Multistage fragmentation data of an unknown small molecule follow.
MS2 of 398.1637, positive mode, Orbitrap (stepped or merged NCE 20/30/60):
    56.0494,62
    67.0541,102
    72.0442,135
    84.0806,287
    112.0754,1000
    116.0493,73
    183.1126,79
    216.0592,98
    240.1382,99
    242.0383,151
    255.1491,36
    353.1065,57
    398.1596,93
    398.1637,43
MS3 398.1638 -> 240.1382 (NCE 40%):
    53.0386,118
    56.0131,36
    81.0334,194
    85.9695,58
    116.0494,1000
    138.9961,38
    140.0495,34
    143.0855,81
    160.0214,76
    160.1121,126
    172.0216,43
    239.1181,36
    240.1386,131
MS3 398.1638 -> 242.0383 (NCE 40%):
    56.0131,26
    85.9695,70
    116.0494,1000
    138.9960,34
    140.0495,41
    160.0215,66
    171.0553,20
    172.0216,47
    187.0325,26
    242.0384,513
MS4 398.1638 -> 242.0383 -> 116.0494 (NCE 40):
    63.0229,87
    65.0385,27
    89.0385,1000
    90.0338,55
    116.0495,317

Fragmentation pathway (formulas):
C20H24N5O2S+ -(C8H16N2O)-> C12H8N3OS+ -(C4H2N2OS)-> C8H6N+
{"adduct": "[M+H]+", "formula": "C20H23N5O2S", "smiles": "CN(C)C(=O)N1CCC(C(=O)Nc2ncc(Cc3ccc(C#N)cc3)s2)CC1"}
